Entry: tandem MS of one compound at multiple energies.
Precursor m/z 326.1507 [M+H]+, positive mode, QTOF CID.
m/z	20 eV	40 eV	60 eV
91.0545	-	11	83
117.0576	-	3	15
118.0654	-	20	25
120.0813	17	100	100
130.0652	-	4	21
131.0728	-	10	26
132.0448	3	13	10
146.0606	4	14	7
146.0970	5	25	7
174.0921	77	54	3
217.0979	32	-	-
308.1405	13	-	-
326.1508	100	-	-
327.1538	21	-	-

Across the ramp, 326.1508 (C18H20N3O3+) is the base peak at the low end and 120.0813 (C8H10N+) at the high end.
Question: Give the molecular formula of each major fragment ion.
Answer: 308.1405 C18H18N3O2+; 217.0979 C12H13N2O2+; 174.0921 C11H12NO+; 146.0970 C10H12N+; 146.0606 C9H8NO+; 132.0448 C8H6NO+; 131.0728 C9H9N+; 130.0652 C9H8N+
Question: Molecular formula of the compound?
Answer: C18H19N3O3
Question: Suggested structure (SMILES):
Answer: C(=O)(NC1CCN(c2ccc(C)cc2)C1=O)c1cc(C2CC2)on1
